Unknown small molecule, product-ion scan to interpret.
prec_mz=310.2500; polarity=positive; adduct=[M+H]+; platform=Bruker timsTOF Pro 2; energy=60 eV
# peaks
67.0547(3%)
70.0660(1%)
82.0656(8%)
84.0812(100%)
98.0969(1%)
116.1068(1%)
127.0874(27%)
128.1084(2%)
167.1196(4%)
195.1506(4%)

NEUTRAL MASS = 309.2416
PRECURSOR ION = C17H32N3O2+
FRAGMENTS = 195.1506 C11H19N2O+, 167.1196 C9H15N2O+, 127.0874 C6H11N2O+, 84.0812 C5H10N+, 82.0656 C5H8N+
FORMULA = C17H31N3O2
RDBE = 4
GROUPS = tertiary amine, urea, morpholine, pyrrolidine
SMILES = CC1CN(CC2CCCN2C(=O)NCC2CCC2)CC(C)O1
